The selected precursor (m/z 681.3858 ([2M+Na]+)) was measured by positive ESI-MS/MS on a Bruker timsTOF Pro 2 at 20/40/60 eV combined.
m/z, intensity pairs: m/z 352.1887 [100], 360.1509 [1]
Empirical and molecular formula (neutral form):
C20H27NO3
Can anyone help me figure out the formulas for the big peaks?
352.1887 C20H27NNaO3+
